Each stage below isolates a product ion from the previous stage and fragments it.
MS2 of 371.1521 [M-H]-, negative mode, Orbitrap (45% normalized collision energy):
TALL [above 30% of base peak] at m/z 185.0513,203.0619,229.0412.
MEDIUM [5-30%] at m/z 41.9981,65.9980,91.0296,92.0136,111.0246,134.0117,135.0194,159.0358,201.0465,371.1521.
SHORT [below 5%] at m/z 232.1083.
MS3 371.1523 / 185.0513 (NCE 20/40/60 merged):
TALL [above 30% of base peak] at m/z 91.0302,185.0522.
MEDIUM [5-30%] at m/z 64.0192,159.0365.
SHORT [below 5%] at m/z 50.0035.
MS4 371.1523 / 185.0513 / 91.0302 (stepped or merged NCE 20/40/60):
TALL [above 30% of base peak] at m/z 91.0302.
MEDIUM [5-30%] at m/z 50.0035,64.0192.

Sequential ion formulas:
C19H20FN4O3-, minus C8H14N2O3 gives C11H6FN2-, minus C6H3F gives C5H3N2-
FORMULA	C19H21FN4O3
SMILES	O=C(Nc1ccc(Oc2ccc(F)cc2)nc1)N1CCN2CCOCC2C1
